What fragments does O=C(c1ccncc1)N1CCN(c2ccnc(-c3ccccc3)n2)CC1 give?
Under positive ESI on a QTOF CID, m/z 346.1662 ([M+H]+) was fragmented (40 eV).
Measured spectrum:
78.0347:10 106.0293:50 149.0714:6 173.0714:5 175.0872:100 198.1035:28 225.1143:4 346.1669:64
CCS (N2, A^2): 189.4
